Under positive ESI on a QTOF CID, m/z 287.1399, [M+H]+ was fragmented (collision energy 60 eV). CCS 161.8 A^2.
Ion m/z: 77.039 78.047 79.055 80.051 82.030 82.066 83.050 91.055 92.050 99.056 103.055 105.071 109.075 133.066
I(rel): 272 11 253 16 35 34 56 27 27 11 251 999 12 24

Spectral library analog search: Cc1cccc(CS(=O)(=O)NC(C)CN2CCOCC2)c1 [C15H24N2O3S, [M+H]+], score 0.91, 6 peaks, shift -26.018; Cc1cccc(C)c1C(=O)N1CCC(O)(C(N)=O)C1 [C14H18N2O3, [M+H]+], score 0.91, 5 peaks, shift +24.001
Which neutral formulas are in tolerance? C16H18N2O3 (+3.1 ppm), C8H23ClN6OS (-5.7 ppm), C9H15FN8O2 (+8.5 ppm); 30 CHNOPSFCl formulas within 10 ppm
What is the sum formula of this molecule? C16H18N2O3
Formula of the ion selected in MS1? C16H19N2O3+
Are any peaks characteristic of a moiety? 91.055 = benzyl/tropylium; 77.039 = phenyl
What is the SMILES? Cc1cccc2c1OC(c1nc(C3CCOCC3)no1)C2
